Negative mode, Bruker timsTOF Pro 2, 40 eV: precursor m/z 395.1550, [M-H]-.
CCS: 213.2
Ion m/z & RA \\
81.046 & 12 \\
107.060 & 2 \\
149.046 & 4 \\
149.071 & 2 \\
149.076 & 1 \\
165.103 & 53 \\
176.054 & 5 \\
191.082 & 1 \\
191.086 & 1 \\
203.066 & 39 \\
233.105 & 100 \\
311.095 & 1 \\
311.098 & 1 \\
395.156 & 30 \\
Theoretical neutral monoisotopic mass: 396.1620. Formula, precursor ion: C21H23N4O2S-. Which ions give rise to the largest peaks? 203.066 C11H11N2S-; 176.054 C10H10NS-; 165.103 C9H13N2O-; 81.046 C4H5N2-. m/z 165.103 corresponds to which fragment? C9H13N2O-. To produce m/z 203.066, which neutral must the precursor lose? C10H12N2O2. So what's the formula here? C21H24N4O2S. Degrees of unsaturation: 12. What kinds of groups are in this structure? amide, benzene ring, pyrazole, thiazole. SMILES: Cc1ccc(-c2nc(NC(=O)c3cnn(C4CCOCC4)c3C)sc2C)cc1. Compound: 5-methyl-N-[5-methyl-4-(4-methylphenyl)-1,3-thiazol-2-yl]-1-(oxan-4-yl)-1H-pyrazole-4-carboxamide.
